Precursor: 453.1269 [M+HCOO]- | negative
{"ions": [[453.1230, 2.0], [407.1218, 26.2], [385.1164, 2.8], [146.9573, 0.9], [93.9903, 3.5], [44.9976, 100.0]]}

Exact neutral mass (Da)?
408.1290
Formula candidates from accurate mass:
C18H24N4O3S2 (-0.7 ppm), C11H21FN10O2S2 (+3.1 ppm), C20H25ClF4S (-3.6 ppm), C12H29ClN4O5S2 (+4.7 ppm); 97 CHNOPSFCl formulas within 5 ppm
Provide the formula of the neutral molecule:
C18H24N4O3S2
Identify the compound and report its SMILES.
CN(C)c1ccc(CNC(=O)C2CCN(S(=O)(=O)c3cccs3)CC2)cn1
Which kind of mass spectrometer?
Orbitrap ID-X
Energy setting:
NCE 15
